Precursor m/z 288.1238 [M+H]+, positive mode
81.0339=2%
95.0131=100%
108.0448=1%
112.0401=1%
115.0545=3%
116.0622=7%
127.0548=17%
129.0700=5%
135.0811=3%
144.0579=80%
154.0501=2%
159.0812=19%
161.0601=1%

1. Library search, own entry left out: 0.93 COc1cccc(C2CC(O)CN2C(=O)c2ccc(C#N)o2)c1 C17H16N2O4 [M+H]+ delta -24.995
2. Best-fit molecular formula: C16H17NO4
3. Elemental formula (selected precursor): C16H18NO4+
4. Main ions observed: 159.0812 C11H11O+; 144.0579 C10H8O+; 135.0811 C9H11O+; 129.0700 C10H9+; 127.0548 C10H7+; 116.0622 C9H8+; 95.0131 C5H3O2+
5. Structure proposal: COc1cccc(C2CC(O)CN2C(=O)c2ccco2)c1
6. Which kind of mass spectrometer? Bruker timsTOF Pro 2
7. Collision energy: 40 eV
8. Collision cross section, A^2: 163.7
